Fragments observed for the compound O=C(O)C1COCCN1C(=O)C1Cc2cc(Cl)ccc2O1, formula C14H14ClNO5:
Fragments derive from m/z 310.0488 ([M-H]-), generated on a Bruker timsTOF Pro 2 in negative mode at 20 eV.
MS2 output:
197.0008 100
266.0587 67
178.9904 31
153.0111 19
310.0488 16
170.0462 11
86.0605 8
130.0516 6
CCS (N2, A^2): 179.5
